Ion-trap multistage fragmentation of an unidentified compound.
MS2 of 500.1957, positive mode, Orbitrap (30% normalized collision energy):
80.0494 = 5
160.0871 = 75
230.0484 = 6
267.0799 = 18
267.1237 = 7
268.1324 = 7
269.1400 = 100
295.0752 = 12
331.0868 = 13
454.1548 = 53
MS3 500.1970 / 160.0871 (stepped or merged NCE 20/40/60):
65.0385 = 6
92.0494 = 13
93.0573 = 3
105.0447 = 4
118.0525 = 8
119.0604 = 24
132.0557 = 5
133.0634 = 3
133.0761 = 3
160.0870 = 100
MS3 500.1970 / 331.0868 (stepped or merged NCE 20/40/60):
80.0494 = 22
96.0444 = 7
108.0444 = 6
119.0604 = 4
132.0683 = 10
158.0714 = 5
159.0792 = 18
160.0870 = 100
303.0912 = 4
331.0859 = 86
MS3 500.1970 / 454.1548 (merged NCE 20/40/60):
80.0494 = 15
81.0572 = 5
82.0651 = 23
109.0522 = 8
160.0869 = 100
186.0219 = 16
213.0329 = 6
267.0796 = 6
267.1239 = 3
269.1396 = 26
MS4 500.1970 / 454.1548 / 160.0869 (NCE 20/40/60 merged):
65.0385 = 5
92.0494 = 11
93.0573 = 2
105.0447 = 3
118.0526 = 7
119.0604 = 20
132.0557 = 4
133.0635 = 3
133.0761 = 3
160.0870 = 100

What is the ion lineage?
C24H30N5O5S+, minus C15H20N2O5S gives C9H10N3+
C24H30N5O5S+, minus C2H6O gives C22H24N5O4S+, minus C13H14N2O4S gives C9H10N3+
Q: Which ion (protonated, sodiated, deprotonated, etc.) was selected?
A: [M+H]+
Q: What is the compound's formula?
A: C24H29N5O5S
Q: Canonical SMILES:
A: CCOC(=O)c1c(C)[nH]c(C)c1S(=O)(=O)N1CCC(C(=O)N2CCn3c2nc2ccccc23)CC1
